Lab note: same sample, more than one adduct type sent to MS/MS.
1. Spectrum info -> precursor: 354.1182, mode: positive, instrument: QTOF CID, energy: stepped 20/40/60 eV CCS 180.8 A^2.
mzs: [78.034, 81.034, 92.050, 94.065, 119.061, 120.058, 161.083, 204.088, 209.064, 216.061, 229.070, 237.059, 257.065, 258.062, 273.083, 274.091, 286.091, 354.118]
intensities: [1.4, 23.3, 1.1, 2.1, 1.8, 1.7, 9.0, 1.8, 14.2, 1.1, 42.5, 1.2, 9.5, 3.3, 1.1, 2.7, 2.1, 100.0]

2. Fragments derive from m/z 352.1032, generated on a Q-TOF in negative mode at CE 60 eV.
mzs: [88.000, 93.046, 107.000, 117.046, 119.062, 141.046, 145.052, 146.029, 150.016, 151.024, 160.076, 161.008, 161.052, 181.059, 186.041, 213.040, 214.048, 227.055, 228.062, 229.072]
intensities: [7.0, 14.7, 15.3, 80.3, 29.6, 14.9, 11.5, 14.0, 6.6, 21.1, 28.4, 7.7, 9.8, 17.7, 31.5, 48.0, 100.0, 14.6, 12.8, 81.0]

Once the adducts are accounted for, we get 353.1109 from 354.1182 as [M+H]+, 353.1105 from 352.1032 as [M-H]-.
Which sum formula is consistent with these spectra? C15H14F3N5O2
Label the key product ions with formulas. from the [M+H]+ precursor, 257.065 C10H8F3N4O+; 229.070 C9H8F3N4+; 209.064 C9H7F2N4+; 161.083 C8H9N4+; 81.034 C5H5O+
Inferred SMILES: Cc1nc2nc(C(F)(F)F)nn2c(C)c1CC(=O)NCc1ccco1
